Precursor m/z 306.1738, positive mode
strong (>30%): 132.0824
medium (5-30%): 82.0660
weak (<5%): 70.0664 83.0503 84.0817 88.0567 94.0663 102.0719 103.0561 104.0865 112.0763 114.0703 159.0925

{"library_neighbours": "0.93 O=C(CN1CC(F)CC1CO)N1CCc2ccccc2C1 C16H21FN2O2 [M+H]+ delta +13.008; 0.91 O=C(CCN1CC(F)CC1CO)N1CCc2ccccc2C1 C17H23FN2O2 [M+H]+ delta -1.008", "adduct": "[M+H]+", "formula": "C15H20FN5O", "fragments": "132.0824 C6H11FNO+, 88.0567 C4H7FN+, 82.0660 C5H8N+", "groups": "alcohol, tertiary amine, benzene ring, pyrrolidine", "smiles": "C1(CO)CC(F)CN1Cc1nnnn1-c1c(C)cccc1C", "instrument": "Bruker timsTOF Pro 2", "collision_energy": "40 eV"}
